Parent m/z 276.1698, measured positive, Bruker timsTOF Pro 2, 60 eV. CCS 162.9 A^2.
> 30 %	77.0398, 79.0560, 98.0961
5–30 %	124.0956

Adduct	[M+H]+
Formula	C15H21N3O2
Smiles	c1(C2CC=CC2)nc(C2(NC(C)=O)CCCCC2)no1
